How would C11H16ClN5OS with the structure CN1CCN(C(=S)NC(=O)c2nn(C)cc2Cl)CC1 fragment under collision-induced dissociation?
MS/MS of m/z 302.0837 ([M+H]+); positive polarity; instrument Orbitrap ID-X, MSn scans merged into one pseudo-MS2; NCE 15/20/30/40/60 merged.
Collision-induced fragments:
42.0338=17 = C2H4N+;58.0650=22 = C3H8N+;59.9902=14 = CH2NS+;62.0184=14;84.0806=14 = C5H10N+;86.0057=35 = C3H4NS+;101.1071=63 = C5H13N2+;143.0635=100 = C6H11N2S+
